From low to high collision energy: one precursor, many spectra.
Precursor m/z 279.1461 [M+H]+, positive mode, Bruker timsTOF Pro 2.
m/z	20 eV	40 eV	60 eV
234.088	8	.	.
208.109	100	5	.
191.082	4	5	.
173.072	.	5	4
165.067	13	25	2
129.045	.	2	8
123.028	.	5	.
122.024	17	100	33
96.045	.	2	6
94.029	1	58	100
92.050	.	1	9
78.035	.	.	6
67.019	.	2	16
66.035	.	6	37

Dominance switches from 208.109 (C10H14N3O2+) to 94.029 (C5H4NO+) across the collision energy range.
What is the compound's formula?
C13H18N4O3
Can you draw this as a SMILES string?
CCNC(=O)N1CCN(C(=O)c2cc[nH]c(=O)c2)CC1
Molecule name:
N-ethyl-4-(2-oxo-1,2-dihydropyridine-4-carbonyl)piperazine-1-carboxamide
